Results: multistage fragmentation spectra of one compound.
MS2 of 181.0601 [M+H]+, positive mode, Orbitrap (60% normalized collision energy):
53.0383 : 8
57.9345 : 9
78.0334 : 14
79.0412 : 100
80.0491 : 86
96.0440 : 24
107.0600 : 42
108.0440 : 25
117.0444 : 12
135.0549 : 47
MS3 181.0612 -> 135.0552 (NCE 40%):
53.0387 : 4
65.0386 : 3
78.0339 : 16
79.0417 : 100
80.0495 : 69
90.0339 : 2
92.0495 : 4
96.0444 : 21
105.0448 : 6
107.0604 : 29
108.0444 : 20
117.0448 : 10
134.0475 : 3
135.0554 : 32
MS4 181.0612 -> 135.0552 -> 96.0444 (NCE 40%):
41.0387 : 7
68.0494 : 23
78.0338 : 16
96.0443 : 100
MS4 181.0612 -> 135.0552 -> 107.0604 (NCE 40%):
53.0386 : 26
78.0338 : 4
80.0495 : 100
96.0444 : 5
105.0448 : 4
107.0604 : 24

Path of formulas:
C8H9N2O3+ -(CH2O2)-> C7H7N2O+ -(C2HN)-> C5H6NO+
C8H9N2O3+ -(CH2O2)-> C7H7N2O+ -(CO)-> C6H7N2+
formula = C8H8N2O3
class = Organic acids and derivatives > Carboxylic acids and derivatives > Amino acids, peptides, and analogues
smiles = O=C(O)CNC(=O)c1cccnc1
name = Nicotinuric acid
